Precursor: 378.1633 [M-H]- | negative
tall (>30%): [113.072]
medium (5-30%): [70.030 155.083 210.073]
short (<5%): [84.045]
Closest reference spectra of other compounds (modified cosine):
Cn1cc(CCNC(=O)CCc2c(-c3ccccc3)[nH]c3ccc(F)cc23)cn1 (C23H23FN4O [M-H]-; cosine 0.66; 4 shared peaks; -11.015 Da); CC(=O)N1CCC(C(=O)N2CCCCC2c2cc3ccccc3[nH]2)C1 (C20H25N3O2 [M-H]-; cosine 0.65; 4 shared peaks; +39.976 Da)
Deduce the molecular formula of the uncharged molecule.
C22H22FN3O2
Fragment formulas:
210.073 C14H9FN-, 155.083 C7H11N2O2-, 113.072 C5H9N2O-, 70.030 C3H4NO-
Annotated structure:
NC(=O)C1CCN(C(=O)CCc2c(-c3ccc(F)cc3)[nH]c3ccccc23)C1
Which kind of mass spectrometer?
Bruker timsTOF Pro 2
CE:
40 eV
CCS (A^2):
182.4
